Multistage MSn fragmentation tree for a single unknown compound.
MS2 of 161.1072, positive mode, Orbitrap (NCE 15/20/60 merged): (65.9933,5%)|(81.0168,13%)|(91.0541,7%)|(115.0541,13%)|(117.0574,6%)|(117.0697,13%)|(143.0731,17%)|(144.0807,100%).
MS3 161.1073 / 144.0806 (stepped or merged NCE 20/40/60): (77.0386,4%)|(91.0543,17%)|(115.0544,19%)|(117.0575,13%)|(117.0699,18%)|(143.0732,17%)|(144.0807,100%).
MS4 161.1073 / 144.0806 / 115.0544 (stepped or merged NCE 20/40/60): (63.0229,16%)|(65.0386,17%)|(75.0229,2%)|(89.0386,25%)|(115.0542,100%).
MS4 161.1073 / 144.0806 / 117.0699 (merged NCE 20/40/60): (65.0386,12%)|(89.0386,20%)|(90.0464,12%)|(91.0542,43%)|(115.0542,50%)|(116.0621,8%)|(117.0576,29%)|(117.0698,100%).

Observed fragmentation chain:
C10H13N2+, minus H3N gives C10H10N+, minus CH3N gives C9H7+
C10H13N2+, minus H3N gives C10H10N+, minus CHN gives C9H9+
Adduct	[M+H]+
Formula	C10H12N2
Class	Organoheterocyclic compounds > Indoles and derivatives > Tryptamines and derivatives
Np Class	Alkaloids / Tryptophan alkaloids / Simple indole alkaloids
Smiles	NCCc1c[nH]c2ccccc12
Name	tryptamine
